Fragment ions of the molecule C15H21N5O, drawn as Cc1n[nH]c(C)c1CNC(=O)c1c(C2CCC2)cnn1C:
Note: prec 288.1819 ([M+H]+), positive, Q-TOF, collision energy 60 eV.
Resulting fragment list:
68.051:5 80.051:7 82.066:5 92.038:6 95.061:2 97.077:5 107.062:9 109.077:100 135.056:28 152.083:6
Collision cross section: 177.3
